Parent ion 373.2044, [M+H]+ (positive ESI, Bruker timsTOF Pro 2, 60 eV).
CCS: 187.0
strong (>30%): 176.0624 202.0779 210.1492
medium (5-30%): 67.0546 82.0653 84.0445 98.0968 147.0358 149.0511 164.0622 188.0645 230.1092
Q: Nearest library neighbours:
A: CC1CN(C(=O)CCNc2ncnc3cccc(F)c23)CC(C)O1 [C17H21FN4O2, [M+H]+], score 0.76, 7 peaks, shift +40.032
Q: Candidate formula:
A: C20H25FN4O2
Q: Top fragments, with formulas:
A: 210.1492 C12H20NO2+, 202.0779 C11H9FN3+, 176.0624 C9H7FN3+
Q: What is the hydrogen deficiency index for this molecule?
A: 10
Q: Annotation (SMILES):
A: CC1CN(C(=O)C2CCN(c3ncnc4cccc(F)c34)CC2)CC(C)O1
